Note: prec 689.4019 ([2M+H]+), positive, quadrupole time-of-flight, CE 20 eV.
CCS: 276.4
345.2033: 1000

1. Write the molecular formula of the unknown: C17H24N6O2
